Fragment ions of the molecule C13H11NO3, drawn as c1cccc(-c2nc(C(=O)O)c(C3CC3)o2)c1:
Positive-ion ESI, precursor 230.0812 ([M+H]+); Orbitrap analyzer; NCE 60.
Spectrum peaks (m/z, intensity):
- high [> 30 %]: 53.0385, 103.0542, 104.0494, 184.0757
- mid [5–30 %]: 41.0386, 55.0178, 69.0334, 81.0334, 95.0491, 96.0443, 105.0335, 115.0541, 116.0494, 128.0620, 129.0698, 156.0808
- low [≤ 5 %]: 78.0338, 89.0385, 144.0445, 145.0648
